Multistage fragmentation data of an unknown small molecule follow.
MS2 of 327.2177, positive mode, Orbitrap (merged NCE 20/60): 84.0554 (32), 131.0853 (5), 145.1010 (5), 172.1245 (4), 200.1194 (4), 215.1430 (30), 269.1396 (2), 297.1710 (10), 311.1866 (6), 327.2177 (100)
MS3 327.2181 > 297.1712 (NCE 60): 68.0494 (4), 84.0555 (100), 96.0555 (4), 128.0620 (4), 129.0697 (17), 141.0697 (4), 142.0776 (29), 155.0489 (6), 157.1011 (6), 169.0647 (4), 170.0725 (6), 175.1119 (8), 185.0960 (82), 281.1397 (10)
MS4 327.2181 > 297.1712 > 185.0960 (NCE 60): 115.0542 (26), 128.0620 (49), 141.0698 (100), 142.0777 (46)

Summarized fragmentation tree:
C19H27N4O+ -(C2H6)-> C17H21N4O+ -(C4H8N4)-> C13H13O+
Adduct: [M+H]+
Formula: C19H26N4O
Smiles: Cn1nncc1CNC(=O)c1ccc2c(c1)C(C)(C)CCC2(C)C
